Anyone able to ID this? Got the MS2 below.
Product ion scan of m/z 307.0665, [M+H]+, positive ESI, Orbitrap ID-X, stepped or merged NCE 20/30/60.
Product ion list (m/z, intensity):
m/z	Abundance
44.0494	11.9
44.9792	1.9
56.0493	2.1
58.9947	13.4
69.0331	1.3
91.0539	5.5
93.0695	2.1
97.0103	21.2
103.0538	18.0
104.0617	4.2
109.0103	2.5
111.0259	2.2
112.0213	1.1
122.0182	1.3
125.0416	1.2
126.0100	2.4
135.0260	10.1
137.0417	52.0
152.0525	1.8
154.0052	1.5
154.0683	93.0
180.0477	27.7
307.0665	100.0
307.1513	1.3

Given [M+H]+, one obtains M = 307.0665 - 1.0073 = 306.0592 Da.
Accurate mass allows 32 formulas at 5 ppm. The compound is C15H15ClN2OS (-0.5 ppm, 9 rings plus double bonds).
Interpreting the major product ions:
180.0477 C9H10NOS+, loss of C6H6ClN
154.0683 C8H12NS+, loss of C7H4ClNO
137.0417 C8H9S+, loss of C7H7ClN2O
135.0260 C8H7S+, loss of C7H9ClN2O
97.0103 C5H5S+, loss of C10H11ClN2O
44.0494 C2H6N+, loss of C13H10ClNOS
Product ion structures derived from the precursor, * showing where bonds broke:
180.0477 *C(=O)N1CCC(c2ccsc2)C1
154.0683 *N1CCC(c2ccsc2)C1
137.0417 *CCC(C*)c1ccsc1
135.0260 *CCC(C*)c1ccsc1
Identified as O=C(Nc1cccc(Cl)c1)N1CCC(c2ccsc2)C1 (molecular formula C15H15ClN2OS).
